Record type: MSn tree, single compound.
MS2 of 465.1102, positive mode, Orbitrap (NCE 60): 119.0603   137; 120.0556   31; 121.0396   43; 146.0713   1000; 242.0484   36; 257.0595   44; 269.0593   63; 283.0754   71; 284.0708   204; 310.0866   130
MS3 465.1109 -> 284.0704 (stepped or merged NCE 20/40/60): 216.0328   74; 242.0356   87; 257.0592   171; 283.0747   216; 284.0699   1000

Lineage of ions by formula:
C22H19Cl2N8+ -(C8H8ClN3)-> C14H11ClN5+
Adduct	[M+H]+
Formula	C22H18Cl2N8
Class	Organoheterocyclic compounds > Diazines > Pyrimidines and pyrimidine derivatives
Smiles	Cc1cnc(-c2cnc(NCCNc3ccc(C#N)cn3)nc2-c2ccc(Cl)cc2Cl)[nH]1
